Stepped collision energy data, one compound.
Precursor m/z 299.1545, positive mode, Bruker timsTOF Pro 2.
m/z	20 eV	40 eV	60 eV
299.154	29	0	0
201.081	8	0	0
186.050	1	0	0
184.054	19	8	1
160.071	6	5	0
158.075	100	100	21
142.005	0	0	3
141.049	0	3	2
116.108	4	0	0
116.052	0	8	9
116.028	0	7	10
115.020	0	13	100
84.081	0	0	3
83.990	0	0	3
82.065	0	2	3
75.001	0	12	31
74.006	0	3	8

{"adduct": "[M+H]+", "fragments": "184.054 C7H10N3OS+, 158.075 C6H12N3S+", "formula": "C13H22N4O2S", "smiles": "C(=O)(Nc1nnc(CC(C)C)s1)NC1(C)CCOCC1"}
